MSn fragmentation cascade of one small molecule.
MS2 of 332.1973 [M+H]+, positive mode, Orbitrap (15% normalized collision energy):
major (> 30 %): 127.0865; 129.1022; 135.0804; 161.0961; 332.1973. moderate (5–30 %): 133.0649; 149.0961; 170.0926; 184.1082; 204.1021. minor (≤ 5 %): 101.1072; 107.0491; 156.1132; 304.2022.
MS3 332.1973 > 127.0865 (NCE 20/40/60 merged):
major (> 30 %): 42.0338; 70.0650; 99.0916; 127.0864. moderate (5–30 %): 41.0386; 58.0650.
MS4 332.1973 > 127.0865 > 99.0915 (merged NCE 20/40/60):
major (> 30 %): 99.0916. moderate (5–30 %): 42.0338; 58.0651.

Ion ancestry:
C18H26N3O3+ -(C12H15NO2)-> C6H11N2O+ -(CO)-> C5H11N2+
formula: C18H25N3O3
smiles: C1C(NC(=O)N2CC(=O)N(C)C(C)C2)C1c1ccc(OCC)cc1
